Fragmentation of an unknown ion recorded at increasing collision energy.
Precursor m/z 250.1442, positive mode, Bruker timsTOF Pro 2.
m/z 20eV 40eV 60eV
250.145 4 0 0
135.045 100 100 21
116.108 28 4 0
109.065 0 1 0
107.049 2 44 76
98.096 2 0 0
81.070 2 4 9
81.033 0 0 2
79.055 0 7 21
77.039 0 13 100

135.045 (C8H7O2+) is most intense at low collision energy but is overtaken by 77.039 (C6H5+) at high collision energy.
Question: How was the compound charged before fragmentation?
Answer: [M+H]+
Question: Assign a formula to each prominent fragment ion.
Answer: 135.045 C8H7O2+; 116.108 C6H14NO+; 107.049 C7H7O+; 79.055 C6H7+; 77.039 C6H5+
Question: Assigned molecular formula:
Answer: C14H19NO3
Question: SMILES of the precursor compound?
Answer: Cc1cc(O)ccc1C(=O)NC1CCCC1CO
Question: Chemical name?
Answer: 4-hydroxy-N-[2-(hydroxymethyl)cyclopentyl]-2-methylbenzamide
